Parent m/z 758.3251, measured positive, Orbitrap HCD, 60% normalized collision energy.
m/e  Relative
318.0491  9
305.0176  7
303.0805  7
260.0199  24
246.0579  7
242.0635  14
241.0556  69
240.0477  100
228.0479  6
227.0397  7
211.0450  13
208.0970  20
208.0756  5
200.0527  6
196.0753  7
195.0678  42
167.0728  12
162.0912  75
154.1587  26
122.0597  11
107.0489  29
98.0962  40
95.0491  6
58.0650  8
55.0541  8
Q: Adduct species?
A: [M+NH4]+
Q: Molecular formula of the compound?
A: C37H48N4O8S2
Q: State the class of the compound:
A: Carboxylic acids and derivatives / Amino acids, peptides, and analogues
Q: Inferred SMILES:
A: CCCCC1(CCCC)CN(c2ccccc2)c2cc(SC)c(OCC(=O)NC(C(=O)NC(CC)C(=O)O)c3ccc(O)cc3)cc2S(=O)(=O)N1
Q: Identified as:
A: Odevixibat
